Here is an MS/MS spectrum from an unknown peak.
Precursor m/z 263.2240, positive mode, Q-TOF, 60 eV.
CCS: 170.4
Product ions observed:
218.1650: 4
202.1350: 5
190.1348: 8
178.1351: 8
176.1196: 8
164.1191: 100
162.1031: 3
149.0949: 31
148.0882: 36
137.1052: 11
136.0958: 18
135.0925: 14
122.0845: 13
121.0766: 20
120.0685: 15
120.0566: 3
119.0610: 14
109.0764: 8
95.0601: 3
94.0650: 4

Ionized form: [M+H]+. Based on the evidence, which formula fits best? C15H26N4. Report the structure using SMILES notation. CCNC1CCN(c2cc(C)nc(C(C)C)n2)CC1.
